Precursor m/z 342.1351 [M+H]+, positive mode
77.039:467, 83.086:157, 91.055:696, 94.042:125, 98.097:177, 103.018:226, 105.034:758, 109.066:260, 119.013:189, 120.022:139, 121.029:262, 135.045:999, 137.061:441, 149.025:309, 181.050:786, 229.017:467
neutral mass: 341.1297
formula: C16H23NO5S
fragments: 229.017 C9H9O5S+, 137.061 C8H9O2+, 135.045 C8H7O2+, 121.029 C7H5O2+, 109.066 C7H9O+, 105.034 C7H5O+, 91.055 C7H7+, 77.039 C6H5+
diagnostic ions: 135.045 = methylenedioxybenzyl or methoxybenzoyl, 105.034 = benzoyl, 77.039 = phenyl
smiles: COC(=O)c1ccc(S(=O)(=O)N(C)C(C)C2(C)CC2)c(OC)c1
name: methyl 3-methoxy-4-{methyl[1-(1-methylcyclopropyl)ethyl]sulfamoyl}benzoate
instrument: Bruker timsTOF Pro 2
collision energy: 40 eV
ccs: 269.3
